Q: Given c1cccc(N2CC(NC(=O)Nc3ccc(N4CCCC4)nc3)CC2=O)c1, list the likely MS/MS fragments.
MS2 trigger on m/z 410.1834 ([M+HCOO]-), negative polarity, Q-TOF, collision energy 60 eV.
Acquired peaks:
Peak m/z	Abund	Annotation
107.0488	23
133.0643	95	C9H9O-
158.0620	13	C10H8NO-
162.1039	100	C9H12N3-
CCS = 212.9
